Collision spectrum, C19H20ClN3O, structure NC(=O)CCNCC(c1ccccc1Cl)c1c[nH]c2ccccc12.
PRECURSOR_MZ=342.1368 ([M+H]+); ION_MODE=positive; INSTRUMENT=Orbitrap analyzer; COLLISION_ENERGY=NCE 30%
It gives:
# STRONG, >30%
254.0733 [C16H13ClN+]; 101.0707 [C4H9N2O+]
# MEDIUM, 5-30%
219.1044 [C16H13N+]; 218.0966 [C16H12N+]; 84.0441 [C4H6NO+]
# WEAK, <5%
242.0732 [C15H13ClN+]; 42.0337 [C2H4N+]
